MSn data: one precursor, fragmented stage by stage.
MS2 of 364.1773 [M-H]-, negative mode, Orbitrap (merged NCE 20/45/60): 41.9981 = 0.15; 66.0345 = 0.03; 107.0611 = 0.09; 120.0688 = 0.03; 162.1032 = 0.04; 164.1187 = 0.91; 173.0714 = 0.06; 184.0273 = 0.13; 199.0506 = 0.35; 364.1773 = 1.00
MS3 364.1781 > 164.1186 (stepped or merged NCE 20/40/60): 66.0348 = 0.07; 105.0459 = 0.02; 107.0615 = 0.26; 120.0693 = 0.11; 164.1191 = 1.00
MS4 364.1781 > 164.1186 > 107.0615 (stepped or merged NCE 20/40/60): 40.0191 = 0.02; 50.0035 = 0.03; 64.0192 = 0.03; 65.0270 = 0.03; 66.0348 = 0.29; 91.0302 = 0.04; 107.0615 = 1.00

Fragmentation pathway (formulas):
C20H22N5O2- -(C11H8N2O2)-> C9H14N3- -(C3H7N)-> C6H7N2-
1. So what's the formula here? C20H23N5O2
2. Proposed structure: c1cc(NC(=O)N2CCC(c3cn[nH]c3C)CC2)cc2c1ccc(=O)n2C
